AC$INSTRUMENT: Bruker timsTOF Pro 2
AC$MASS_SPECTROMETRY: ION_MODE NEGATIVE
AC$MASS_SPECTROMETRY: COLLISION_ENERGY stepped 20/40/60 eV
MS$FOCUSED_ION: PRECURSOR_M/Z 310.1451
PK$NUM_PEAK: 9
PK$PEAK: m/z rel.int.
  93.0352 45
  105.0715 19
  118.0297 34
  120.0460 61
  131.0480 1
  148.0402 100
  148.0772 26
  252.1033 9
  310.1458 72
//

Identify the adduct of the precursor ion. [M-H]-. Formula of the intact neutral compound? C19H21NO3. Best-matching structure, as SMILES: c1ccc(C)c(CC(=O)NC2c3ccccc3OCC2CO)c1.
